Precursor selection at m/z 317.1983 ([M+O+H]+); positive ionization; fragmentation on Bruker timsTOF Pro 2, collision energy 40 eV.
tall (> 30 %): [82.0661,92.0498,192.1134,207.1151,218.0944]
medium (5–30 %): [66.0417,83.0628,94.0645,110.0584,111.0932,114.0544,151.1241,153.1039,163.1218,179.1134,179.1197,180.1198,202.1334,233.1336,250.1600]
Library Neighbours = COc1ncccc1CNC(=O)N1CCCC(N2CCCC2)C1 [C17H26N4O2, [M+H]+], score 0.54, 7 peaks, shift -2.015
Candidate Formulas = C15H29N2O2P (-1.9 ppm), C17H24N4O (+3.7 ppm), C17H32S2 (+5.2 ppm), C16H28O5 (+8.1 ppm), C10H21FN10 (+8.8 ppm); 11 CHNOPSFCl formulas within 10 ppm
Formula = C17H24N4O
Fragments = 192.1134 C10H14N3O+, 151.1241 C9H15N2+, 94.0645 C6H8N+, 92.0498 C6H6N+, 82.0661 C5H8N+
Groups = amide; imidazole
Smiles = CC(C)c1nc2c([nH]1)CC(C(=O)NCCn1cccc1)CC2
